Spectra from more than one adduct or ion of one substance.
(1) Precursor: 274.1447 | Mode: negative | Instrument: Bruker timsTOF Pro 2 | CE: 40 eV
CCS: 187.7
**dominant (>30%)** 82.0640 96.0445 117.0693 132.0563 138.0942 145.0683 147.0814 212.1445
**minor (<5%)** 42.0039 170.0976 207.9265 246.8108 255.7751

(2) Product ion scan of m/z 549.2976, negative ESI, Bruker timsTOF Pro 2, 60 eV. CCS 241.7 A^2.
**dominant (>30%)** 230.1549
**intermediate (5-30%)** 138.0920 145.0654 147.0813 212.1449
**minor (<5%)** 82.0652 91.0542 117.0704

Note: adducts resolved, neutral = 275.1520 from 274.1447 as [M-H]-; 275.1524 from 549.2976 as [2M-H]-.
Question: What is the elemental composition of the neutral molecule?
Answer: C16H21NO3
Question: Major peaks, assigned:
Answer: from the [2M-H]- precursor, 230.1549 C15H20NO-, 212.1449 C15H18N-, 145.0654 C10H9O-, 138.0920 C8H12NO-
Question: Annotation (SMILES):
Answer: CC(C)CC1(NC(=O)c2cccc(CC(=O)O)c2)CC1
